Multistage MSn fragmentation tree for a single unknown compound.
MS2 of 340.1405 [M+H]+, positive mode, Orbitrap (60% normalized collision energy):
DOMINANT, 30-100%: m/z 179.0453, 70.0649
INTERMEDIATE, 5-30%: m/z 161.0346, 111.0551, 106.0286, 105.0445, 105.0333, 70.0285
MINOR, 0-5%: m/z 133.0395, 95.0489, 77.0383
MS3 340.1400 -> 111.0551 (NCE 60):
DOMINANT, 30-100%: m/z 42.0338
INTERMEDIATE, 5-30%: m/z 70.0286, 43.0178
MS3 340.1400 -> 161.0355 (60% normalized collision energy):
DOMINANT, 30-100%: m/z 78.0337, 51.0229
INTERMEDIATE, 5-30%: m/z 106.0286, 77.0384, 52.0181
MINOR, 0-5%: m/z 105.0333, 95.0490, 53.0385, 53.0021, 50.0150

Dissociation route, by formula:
C17H18N5O3+ -(C12H11N3O2)-> C5H7N2O+
C17H18N5O3+ -(C9H13N3O)-> C8H5N2O2+
{"formula": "C17H17N5O3", "smiles": "Cc1nccc(OC2CCN(C(=O)c3cc(-c4ccco4)[nH]n3)C2)n1"}
